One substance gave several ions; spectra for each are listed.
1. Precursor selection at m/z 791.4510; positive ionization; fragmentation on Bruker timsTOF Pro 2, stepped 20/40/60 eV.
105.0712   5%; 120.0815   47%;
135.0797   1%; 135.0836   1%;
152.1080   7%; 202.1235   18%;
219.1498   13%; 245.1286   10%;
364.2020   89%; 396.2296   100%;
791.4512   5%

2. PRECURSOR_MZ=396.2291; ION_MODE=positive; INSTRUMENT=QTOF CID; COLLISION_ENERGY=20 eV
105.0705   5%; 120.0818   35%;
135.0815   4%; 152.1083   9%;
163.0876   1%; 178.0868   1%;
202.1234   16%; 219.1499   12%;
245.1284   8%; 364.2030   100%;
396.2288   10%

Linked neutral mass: 395.2219 from 791.4510 as [2M+H]+; 395.2218 from 396.2291 as [M+H]+
- Composition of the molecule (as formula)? C23H29N3O3
- Assign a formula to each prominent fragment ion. from the [M+H]+ precursor, 364.2030 C22H26N3O2+; 219.1499 C13H19N2O+; 202.1234 C13H16NO+; 152.1083 C9H14NO+; 120.0818 C8H10N+
- Report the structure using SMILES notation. COCc1ccccc1CNC(=O)NCc1ccc(C(=O)N2CCCCC2)cc1
- Structure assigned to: 3-{[2-(methoxymethyl)phenyl]methyl}-1-{[4-(piperidine-1-carbonyl)phenyl]methyl}urea
